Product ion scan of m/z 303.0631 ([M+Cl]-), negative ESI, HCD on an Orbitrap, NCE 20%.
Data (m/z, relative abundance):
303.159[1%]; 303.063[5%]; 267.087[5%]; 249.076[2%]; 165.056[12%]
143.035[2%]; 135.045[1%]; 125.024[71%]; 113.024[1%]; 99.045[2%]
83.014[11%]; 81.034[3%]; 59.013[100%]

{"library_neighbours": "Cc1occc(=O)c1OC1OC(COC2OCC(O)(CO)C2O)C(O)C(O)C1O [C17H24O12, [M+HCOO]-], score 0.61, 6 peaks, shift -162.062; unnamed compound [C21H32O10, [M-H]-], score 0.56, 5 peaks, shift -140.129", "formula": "C13H16O6", "fragments": "165.056 C9H9O3-; 125.024 C6H5O3-; 59.013 C2H3O2-", "diagnostic_ions": "59.013 = acetate or sugar cross-ring ion", "class": "Lactones / Gamma butyrolactones", "groups": "lactone; alcohol; benzene ring", "name": "(4R,5S)-4-hydroxy-5-[(1S,2R,3R)-1,2,3-trihydroxy-3-phenylpropyl]oxolan-2-one", "smiles": "OC1CC(=O)OC1C(O)C(O)C(O)c1ccccc1", "main_family": "Annonaceae"}
